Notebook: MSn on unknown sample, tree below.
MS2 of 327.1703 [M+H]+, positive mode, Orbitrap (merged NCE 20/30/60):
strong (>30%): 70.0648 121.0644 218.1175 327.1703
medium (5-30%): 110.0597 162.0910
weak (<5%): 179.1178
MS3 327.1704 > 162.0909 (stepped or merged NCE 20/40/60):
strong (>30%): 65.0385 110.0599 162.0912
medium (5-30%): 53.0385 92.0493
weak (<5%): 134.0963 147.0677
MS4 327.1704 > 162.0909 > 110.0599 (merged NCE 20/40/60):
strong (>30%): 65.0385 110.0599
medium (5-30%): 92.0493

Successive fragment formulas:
C19H23N2O3+ -(C9H11NO2)-> C10H12NO+ -(C4H4)-> C6H8NO+
Which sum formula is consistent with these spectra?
C19H22N2O3
Top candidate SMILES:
COc1ccc(CC(=O)N2CCC(Oc3ccc(C)cn3)C2)cc1
